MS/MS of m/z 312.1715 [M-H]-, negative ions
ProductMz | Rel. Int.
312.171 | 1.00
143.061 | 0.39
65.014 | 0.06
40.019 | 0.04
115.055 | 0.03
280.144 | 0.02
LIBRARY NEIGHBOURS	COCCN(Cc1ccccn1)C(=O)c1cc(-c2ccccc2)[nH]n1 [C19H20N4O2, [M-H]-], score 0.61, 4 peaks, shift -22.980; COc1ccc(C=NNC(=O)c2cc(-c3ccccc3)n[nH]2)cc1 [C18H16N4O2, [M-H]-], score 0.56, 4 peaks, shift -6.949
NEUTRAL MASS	313.1790
FORMULA	C18H23N3O2
PRECURSOR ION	C18H22N3O2-
FRAGMENTS	143.061 C9H7N2-, 65.014 C3HN2-, 40.019 C2H2N-
SMILES	COCCC1CCN(C(=O)c2cc(-c3ccccc3)n[nH]2)CC1
NAME	4-(2-METHOXYETHYL)-1-(3-PHENYL-1H-PYRAZOLE-5-CARBONYL)PIPERIDINE
INSTRUMENT	Orbitrap ID-X, MSn scans merged into one pseudo-MS2
COLLISION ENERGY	merged NCE 20/40/60
